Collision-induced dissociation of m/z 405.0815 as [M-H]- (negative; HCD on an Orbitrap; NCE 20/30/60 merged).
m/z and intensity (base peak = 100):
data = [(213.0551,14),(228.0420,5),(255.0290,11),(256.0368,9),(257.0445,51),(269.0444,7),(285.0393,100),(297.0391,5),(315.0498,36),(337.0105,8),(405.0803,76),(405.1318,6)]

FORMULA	C19H18O10
SMILES	O=c1c2cc(O)ccc2oc2c(C3OC(CO)C(O)C(O)C3O)c(O)cc(O)c12
NAME	Lancerin
REPORTED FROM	Polygala tenuifolia, Polygala caudata and 2 more
